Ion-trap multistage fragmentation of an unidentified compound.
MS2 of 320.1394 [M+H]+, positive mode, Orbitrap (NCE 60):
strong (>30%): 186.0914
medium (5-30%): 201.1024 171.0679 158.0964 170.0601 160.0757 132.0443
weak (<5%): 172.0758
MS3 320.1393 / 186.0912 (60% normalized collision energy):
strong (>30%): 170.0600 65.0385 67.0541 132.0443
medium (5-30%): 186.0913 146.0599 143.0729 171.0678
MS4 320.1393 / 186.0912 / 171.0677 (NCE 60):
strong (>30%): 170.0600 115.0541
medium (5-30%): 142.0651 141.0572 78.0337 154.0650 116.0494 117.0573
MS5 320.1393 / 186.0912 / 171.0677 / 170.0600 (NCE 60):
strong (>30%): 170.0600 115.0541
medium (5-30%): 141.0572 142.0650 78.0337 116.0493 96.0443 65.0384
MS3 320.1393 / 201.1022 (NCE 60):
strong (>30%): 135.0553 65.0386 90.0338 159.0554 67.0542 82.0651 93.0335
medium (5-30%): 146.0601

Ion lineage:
C19H18N3O2+, minus C7H6N2O gives C12H12NO+, minus CH3 gives C11H9NO+, minus H gives C11H8NO+
C19H18N3O2+, minus C7H5NO gives C12H13N2O+
1. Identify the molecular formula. C19H17N3O2
2. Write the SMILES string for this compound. c1ccc2oc(C3CCCN(c4nc5ccccc5o4)C3)nc2c1
